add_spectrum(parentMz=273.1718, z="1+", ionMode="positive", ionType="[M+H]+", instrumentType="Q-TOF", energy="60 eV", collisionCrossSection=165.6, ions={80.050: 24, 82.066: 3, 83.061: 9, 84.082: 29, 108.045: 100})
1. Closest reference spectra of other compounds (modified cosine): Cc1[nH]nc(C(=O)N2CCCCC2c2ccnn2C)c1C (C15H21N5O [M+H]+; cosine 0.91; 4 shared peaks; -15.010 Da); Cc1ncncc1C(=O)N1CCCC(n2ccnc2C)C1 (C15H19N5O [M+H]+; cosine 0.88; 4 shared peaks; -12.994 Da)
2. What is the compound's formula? C15H20N4O
3. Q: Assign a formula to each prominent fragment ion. 108.045 C6H6NO+; 84.082 C5H10N+; 83.061 C4H7N2+; 80.050 C5H6N+
4. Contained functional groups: amide, piperidine, pyrazole
5. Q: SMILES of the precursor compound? Cc1c[nH]cc1C(=O)N1CCCCC1c1ccnn1C
